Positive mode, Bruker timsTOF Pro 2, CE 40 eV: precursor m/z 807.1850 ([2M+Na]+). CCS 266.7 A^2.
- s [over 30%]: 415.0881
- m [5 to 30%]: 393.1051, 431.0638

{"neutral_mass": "392.0972", "formula": "C22H14F2N2O3", "precursor_ion": "C44H28F4N4NaO6+"}
